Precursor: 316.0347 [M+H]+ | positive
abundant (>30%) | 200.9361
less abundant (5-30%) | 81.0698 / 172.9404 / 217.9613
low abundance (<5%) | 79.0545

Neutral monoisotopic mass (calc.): 315.0270. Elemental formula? C13H15BrFNO2. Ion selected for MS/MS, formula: C13H16BrFNO2+. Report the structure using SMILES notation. CC1(C)C(O)CC1NC(=O)c1cc(F)ccc1Br. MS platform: Bruker timsTOF Pro 2. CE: 40 eV. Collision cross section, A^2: 159.6.
